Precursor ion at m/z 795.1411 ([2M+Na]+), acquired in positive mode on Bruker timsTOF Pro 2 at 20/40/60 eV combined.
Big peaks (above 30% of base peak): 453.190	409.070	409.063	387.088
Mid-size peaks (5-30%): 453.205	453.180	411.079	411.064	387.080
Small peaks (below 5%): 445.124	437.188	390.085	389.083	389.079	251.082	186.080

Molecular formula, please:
C16H19FN2O4S2
Structure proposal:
CCN(CC)S(=O)(=O)c1ccc(S(=O)(=O)Nc2cccc(F)c2)cc1
